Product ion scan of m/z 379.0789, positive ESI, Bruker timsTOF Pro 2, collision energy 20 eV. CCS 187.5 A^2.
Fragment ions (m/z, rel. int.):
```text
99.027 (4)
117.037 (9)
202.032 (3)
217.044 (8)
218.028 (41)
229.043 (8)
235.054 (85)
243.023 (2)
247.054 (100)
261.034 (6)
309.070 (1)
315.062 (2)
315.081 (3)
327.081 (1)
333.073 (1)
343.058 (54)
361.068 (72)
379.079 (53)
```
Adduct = [M+H]+
Formula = C17H18N2O4S2
Smiles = s1cc(C(=O)O)nc1-c1cccc(CNC(=O)C2(O)CCSCC2)c1
